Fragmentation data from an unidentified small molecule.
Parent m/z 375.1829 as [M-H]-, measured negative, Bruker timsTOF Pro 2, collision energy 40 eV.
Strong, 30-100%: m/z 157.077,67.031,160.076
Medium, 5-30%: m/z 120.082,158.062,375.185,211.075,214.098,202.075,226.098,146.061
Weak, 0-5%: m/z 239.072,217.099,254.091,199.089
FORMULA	C22H24N4O2
GROUPS	amide, benzene ring, pyrazole
SMILES	CCc1ccccc1NC(=O)CN(C)C(=O)c1ccc(Cn2cccn2)cc1
